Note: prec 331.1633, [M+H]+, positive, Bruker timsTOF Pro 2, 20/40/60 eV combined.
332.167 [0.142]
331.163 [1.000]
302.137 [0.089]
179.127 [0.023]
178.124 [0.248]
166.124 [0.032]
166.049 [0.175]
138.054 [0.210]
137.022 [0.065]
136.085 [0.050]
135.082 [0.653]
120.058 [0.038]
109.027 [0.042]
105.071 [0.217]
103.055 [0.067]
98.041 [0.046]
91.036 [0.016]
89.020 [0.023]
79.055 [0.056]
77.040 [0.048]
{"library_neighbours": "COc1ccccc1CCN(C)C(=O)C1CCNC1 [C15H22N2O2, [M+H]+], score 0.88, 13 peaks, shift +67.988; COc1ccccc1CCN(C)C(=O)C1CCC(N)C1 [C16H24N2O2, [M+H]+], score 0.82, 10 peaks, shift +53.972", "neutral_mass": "330.1555", "formula": "C16H21F3N2O2", "fragments": "302.137 C15H19F3NO2+, 166.049 C6H7F3NO+, 138.054 C5H7F3N+, 137.022 C5H4F3O+, 109.027 C4H4F3+", "smiles": "COc1ccccc1CCN(C)C(=O)C1CNCC1C(F)(F)F"}
